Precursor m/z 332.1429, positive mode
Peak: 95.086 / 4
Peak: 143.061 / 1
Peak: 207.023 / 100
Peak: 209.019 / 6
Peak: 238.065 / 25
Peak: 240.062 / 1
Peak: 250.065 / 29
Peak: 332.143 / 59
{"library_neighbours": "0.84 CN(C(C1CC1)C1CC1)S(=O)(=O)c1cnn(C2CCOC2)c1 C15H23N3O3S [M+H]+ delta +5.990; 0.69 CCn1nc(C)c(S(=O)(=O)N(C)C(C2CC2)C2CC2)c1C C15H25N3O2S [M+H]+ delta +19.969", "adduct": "[M+H]+", "neutral_mass": "331.1354", "formula": "C17H21N3O2S", "precursor_ion": "C17H22N3O2S+", "rdbe": "9", "groups": "sulfonamide; benzene ring; pyrazole", "name": "N-(dicyclopropylmethyl)-N-methyl-1-phenyl-1H-pyrazole-4-sulfonamide", "smiles": "CN(C(C1CC1)C1CC1)S(=O)(=O)c1cnn(-c2ccccc2)c1", "instrument": "Bruker timsTOF Pro 2", "collision_energy": "20 eV", "ccs": "181.3"}
